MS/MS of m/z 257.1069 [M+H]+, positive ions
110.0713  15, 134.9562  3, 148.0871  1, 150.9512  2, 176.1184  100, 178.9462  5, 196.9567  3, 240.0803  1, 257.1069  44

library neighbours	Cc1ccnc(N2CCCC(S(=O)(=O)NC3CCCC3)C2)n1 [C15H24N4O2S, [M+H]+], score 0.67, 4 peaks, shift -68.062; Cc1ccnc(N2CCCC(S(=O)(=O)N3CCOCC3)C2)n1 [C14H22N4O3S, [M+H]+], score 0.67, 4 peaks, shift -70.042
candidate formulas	C8H10F2N8 (-0.1 ppm), C10H16N4O2S (+0.9 ppm), C10H13F5N2 (-1.0 ppm), C9H18ClFN2O3 (+2.4 ppm); 9 CHNOPSFCl formulas within 5 ppm
formula	C10H16N4O2S
smiles	Cc1cnc(NCC2(S(N)(=O)=O)CCC2)nc1
instrument	Orbitrap ID-X
collision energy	NCE 20%
